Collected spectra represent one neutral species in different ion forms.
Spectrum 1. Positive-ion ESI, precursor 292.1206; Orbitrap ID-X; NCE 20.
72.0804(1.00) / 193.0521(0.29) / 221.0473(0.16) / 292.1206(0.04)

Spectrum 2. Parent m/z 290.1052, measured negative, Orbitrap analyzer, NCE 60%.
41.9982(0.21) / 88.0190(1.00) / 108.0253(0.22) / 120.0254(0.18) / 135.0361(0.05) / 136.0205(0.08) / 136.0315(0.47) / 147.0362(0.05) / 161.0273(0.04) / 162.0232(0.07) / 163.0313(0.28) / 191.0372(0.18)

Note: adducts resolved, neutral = 291.1133 from 292.1206 as [M+H]+; 291.1125 from 290.1052 as [M-H]-.
Suggest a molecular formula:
C13H14FN5O2
Main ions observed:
from the [M+H]+ precursor, 221.0473 C9H6FN4O2+, 193.0521 C8H6FN4O+, 72.0804 C4H10N+
Annotated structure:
O=C(NCC(=O)N1CCCC1)c1cc(F)cc2n[nH]nc12
Record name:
6-fluoro-N-[2-oxo-2-(pyrrolidin-1-yl)ethyl]-1H-1,2,3-benzotriazole-4-carboxamide
